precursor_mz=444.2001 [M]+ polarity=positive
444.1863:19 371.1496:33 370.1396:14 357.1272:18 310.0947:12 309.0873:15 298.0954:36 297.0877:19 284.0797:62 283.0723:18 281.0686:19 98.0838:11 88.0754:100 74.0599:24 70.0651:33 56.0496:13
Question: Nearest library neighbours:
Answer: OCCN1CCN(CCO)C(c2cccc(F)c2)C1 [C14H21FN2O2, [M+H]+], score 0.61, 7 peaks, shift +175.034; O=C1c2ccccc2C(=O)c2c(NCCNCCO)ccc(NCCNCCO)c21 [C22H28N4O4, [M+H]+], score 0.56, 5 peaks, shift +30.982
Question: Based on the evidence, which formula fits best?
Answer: C22H28N4O6
Question: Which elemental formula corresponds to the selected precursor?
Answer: C22H28N4O6+
Question: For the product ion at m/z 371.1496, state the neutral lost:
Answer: H9O4
Question: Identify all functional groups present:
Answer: ketone; phenol; alcohol; secondary amine; aniline nitrogen; benzene ring
Question: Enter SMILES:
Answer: O=C1c2c(O)ccc(O)c2C(=O)c2c(NCCNCCO)ccc(NCCNCCO)c21
Question: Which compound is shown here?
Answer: mitoxantrone
Question: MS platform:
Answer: Orbitrap ID-X
Question: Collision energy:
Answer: stepped or merged NCE 20/30/60
